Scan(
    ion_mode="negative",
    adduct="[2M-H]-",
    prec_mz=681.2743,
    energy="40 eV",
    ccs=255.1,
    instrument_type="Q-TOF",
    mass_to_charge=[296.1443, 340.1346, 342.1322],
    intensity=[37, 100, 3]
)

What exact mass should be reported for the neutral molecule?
341.1409
MolecularFormula:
C15H23N3O4S
